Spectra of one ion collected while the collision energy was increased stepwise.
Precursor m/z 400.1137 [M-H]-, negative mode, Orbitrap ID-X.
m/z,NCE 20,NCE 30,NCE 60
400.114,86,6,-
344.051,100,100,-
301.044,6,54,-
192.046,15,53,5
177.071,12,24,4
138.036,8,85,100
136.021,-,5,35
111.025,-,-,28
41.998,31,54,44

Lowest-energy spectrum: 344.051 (C16H11FN3O3S-) on top. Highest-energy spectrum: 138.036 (C7H5FNO-) on top.
1. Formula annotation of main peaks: 344.051 C16H11FN3O3S-; 138.036 C7H5FNO-; 136.021 C7H3FNO-; 111.025 C6H4FO-; 41.998 CNO-
2. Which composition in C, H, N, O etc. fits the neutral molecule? C20H20FN3O3S
3. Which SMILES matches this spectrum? CC1(C)CC(NC(=O)CCc2nc(-c3cccs3)no2)c2ccc(F)cc2O1
